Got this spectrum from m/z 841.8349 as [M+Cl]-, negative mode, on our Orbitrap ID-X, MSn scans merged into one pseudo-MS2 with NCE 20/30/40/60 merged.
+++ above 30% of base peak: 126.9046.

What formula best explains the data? C18H24I3N3O9. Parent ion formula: C18H24ClI3N3O9-. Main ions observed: 126.9046 I-. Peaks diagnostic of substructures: 126.9046 = iodide. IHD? 7. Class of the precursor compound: Benzenoids > Benzene and substituted derivatives > Benzoic acids and derivatives. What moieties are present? amide; alcohol; benzene ring. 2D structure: C(=O)(CO)N(CCO)c1c(I)c(C(=O)NCC(O)CO)c(I)c(C(=O)NCC(O)CO)c1I. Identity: ioversol.
